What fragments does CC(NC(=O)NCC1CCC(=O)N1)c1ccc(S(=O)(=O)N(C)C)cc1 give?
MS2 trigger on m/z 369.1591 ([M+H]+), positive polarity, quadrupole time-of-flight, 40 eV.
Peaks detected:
70.0656(4) | 92.0167(3) | 97.0402(3) | 98.0605(65) | 103.0546(5) | 115.0872(69) | 119.0720(2) | 120.0803(2) | 133.0896(3) | 141.0665(36) | 148.1126(100) | 158.0934(5) | 167.0162(2) | 184.0437(5) | 212.0751(4)
